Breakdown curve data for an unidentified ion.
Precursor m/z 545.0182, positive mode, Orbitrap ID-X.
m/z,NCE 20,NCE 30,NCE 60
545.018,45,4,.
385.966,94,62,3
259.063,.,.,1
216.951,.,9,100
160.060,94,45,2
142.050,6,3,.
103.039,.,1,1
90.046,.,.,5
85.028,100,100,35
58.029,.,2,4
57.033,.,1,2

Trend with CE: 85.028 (C4H5O2+) dominant early, 216.951 (C7H6I+) dominant late.
So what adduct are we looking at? [M+H]+. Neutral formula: C18H18ClIN6O4. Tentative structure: CNC(=O)C1OC(n2cnc3c(NCc4cccc(I)c4)nc(Cl)nc32)C(O)C1O. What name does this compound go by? 2-Cl-IB-Meca.
